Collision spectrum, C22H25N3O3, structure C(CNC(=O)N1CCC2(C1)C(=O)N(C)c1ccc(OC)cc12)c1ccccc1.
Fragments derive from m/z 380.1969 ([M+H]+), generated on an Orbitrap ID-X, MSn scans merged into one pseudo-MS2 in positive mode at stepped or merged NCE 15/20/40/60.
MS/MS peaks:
HIGH (> 30 %): [204.102 [C12H14NO2+]; 216.102 [C13H14NO2+]; 233.128 [C13H17N2O2+]; 259.108 [C14H15N2O3+]; 380.197 [C22H26N3O3+]]
MID (5–30 %): [44.049 [C2H6N+]; 161.083 [C10H11NO+]; 173.084 [C11H11NO+]; 176.071 [C10H10NO2+]; 176.107 [C11H14NO+]; 201.078 [C12H11NO2+]; 277.118]
